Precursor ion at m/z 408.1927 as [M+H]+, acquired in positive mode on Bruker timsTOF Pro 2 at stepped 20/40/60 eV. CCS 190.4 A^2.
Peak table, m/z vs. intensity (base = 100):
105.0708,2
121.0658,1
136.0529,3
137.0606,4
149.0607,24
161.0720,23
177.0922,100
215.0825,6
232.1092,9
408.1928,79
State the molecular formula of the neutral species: C23H25N3O4. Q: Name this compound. N-[2-(2,3-dihydro-1,4-benzodioxin-6-yl)propan-2-yl]-3-(8-methyl-4-oxo-3,4-dihydroquinazolin-3-yl)propanamide. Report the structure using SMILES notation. Cc1cccc2c(=O)n(CCC(=O)NC(C)(C)c3ccc4c(c3)OCCO4)cnc12.
